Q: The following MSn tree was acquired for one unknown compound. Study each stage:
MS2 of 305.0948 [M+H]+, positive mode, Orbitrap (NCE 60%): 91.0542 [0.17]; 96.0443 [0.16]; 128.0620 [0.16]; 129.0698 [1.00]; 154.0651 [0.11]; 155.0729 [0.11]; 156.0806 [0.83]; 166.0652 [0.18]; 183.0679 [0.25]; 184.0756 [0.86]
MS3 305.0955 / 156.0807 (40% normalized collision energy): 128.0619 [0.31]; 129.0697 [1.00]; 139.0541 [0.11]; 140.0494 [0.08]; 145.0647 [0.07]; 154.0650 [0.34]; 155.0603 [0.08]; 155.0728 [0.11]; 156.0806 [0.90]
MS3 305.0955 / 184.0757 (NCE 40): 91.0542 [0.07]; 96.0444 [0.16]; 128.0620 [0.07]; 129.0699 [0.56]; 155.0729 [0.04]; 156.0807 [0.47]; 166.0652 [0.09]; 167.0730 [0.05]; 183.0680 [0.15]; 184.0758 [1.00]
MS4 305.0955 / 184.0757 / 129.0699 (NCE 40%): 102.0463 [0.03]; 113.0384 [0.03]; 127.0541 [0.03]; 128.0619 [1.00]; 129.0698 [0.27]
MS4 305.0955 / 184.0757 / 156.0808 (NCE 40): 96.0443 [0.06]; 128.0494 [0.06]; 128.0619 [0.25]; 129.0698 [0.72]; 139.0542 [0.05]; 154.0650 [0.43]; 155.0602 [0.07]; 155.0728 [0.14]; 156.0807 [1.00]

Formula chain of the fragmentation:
C15H17N2O3S+, minus C4H7NO3S gives C11H10N+
C15H17N2O3S+, minus C3H7NO2S gives C12H10NO+, minus C2HNO gives C10H9+
C15H17N2O3S+, minus C3H7NO2S gives C12H10NO+, minus CO gives C11H10N+
- Best-fit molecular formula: C15H16N2O3S
- Top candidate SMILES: O=S(=O)(NCc1cccnc1Oc1ccccc1)C1CC1
- Best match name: N-[(2-PHENOXYPYRIDIN-3-YL)METHYL]CYCLOPROPANESULFONAMIDE
